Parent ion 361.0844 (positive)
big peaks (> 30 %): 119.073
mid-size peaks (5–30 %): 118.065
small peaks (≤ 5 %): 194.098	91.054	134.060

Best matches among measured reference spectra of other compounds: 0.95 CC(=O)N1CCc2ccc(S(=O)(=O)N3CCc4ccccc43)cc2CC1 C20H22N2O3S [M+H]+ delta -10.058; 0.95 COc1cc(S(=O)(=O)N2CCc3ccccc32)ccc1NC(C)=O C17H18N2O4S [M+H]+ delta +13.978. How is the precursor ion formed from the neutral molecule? [M+H]+. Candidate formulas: C14H20ClF3O3S (-0.7 ppm), C17H16N2O5S (-2.4 ppm), C23H14F2S (-3.6 ppm), C12H19F2O8P (-4.0 ppm), C13H17F5N2S2 (+5.0 ppm); 137 CHNOPSFCl formulas within 10 ppm. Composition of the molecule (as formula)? C17H16N2O5S. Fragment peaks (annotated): 119.073 C8H9N+, 118.065 C8H8N+. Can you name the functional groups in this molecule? ester; amide; aniline nitrogen; sulfonamide; benzene ring. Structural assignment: NC(=O)COC(=O)c1cccc(S(=O)(=O)N2CCc3ccccc32)c1. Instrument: Bruker timsTOF Pro 2. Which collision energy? 40 eV. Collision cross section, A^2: 169.9.
